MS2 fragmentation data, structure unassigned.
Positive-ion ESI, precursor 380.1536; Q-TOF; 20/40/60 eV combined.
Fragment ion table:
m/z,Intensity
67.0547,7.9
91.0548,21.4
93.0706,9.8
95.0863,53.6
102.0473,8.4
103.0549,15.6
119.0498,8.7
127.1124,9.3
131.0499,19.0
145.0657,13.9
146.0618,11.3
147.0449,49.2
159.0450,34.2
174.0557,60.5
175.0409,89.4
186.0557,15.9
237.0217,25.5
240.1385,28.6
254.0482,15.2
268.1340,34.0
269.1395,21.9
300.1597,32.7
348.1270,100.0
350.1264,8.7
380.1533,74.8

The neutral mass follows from [M+H]+ as 380.1536 - 1.0073 = 379.1463 Da.
Elemental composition C19H25NO5S (+2.6 ppm, RDBE 8), picked from 91 formulas within 10 ppm.
So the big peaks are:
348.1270 C18H22NO4S+, loss of methanol (CH4O)
300.1597 C18H22NO3+, loss of CH4O2S
268.1340 C17H18NO2+, loss of C2H8O3S
240.1385 C16H18NO+, loss of C3H8O4S
237.0217 C11H9O4S+, loss of C8H17NO
174.0557 C10H8NO2+, loss of C9H18O3S
159.0450 C10H7O2+, loss of C9H19NO3S
147.0449 C9H7O2+, loss of C10H19NO3S
95.0863 C7H11+, loss of C12H15NO5S
The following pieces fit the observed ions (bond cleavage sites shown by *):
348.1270 *C1CCCCCC1NC(=O)c1oc2ccccc2c1CS(C)(=O)=O
300.1597 *Cc1c(C(=O)NC2CCCCCC2OC)oc2ccccc12
268.1340 *Cc1c(C(=O)NC2CCCCCC2*)oc2ccccc12
237.0217 *C(=O)c1oc2ccccc2c1CS(C)(=O)=O
Answer: C19H25NO5S, N(C(=O)c1oc2ccccc2c1CS(C)(=O)=O)C1CCCCCC1OC
